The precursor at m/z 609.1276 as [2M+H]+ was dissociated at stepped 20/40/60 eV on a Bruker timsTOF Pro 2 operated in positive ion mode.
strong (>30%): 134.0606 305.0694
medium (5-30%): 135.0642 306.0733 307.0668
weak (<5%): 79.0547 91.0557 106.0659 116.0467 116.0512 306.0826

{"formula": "C15H13ClN2O3", "fragments": "305.0694 C15H14ClN2O3+, 134.0606 C8H8NO+, 106.0659 C7H8N+", "groups": "carboxylic acid; amide; aniline nitrogen; benzene ring; aryl chloride", "name": "2-chloro-5-[2-(methylamino)benzamido]benzoic acid", "smiles": "CNc1ccccc1C(=O)Nc1ccc(Cl)c(C(=O)O)c1"}
